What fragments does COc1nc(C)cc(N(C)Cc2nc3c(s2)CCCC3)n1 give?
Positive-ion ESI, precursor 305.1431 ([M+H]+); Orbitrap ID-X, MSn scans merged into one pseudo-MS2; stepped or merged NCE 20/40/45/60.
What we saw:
81.0447:245 91.0542:272 97.0760:294 111.0263:323 122.0712:392 123.0552:229 152.0528:999 154.0974:780
